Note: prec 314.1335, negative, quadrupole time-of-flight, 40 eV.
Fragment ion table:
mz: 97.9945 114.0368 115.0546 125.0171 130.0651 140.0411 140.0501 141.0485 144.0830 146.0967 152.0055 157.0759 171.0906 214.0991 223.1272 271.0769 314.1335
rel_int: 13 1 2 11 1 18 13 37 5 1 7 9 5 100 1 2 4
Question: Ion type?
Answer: [M-H]-
Question: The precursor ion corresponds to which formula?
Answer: C17H20N3OS-
Question: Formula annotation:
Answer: C17H21N3OS
Question: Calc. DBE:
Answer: 9
Question: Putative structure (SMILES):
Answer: CC(C)c1cnc(NC(=O)N(C)C2CCc3ccccc32)s1
